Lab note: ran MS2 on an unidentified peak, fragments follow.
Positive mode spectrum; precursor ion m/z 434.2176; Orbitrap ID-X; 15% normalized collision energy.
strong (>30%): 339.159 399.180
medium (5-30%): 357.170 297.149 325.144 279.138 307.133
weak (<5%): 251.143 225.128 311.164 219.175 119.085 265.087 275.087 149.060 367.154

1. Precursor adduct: [M+NH4]+
2. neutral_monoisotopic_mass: 416.1835
3. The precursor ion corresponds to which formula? C23H32NO7+
4. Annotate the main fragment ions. 399.180 C23H27O6+, 357.170 C21H25O5+, 339.159 C21H23O4+, 325.144 C20H21O4+, 307.133 C20H19O3+, 297.149 C19H21O3+, 279.138 C19H19O2+, 251.143 C18H19O+
5. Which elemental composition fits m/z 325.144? C20H21O4+
6. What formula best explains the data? C23H28O7
7. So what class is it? Lipids and lipid-like molecules / Steroids and steroid derivatives
8. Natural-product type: Terpenoids / Diterpenoids / Abeoabietane diterpenoids
9. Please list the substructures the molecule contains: ester, ketone, phenol, alcohol, methoxy, benzene ring
10. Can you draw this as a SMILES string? COC(=O)C1(C)C(=O)C=CC2(C)c3c(O)cc(C(C)C)cc3C(O)C(OC(C)=O)C12
11. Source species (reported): Leonurus sibiricus, Chaiturus marrubiastrum
